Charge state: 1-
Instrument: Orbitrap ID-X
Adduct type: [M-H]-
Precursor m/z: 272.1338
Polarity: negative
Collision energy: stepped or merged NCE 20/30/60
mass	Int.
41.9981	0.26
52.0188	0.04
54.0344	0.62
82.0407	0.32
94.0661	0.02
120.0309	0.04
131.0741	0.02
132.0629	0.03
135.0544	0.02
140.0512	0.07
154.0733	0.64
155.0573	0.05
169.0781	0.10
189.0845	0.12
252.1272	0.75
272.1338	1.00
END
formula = C11H17F2N5O
precursor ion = C11H16F2N5O-
smiles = Cn1nncc1CNC(=O)NC1CCC(F)(F)CC1
name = 1-(4,4-difluorocyclohexyl)-3-[(1-methyl-1H-1,2,3-triazol-5-yl)methyl]urea
